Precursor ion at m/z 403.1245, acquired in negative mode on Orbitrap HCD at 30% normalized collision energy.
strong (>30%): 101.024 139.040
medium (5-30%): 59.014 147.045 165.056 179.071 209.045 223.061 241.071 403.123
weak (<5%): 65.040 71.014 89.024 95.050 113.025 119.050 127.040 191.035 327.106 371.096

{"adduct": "[M-H]-", "neutral_mass": "404.1319", "candidate_formulas": "C17H24O11 (-0.2 ppm), C23H26Cl2O2 (+2.0 ppm), C18H28O6S2 (-2.4 ppm), C11H20ClF3N8O3 (+4.6 ppm); 80 CHNOPSFCl formulas within 5 ppm", "formula": "C17H24O11", "precursor_ion": "C17H23O11-", "rdbe": "6", "np_class": "Terpenoids; Monoterpenoids", "groups": "carboxylic acid; ester; alcohol; methoxy; glycoside", "smiles": "COC(=O)C1=COC(OC2OC(CO)C(O)C(O)C2O)C2C(C(=O)O)CCC12", "name": "11-Methylforsythide", "reported_from": "Forsythia europaea"}
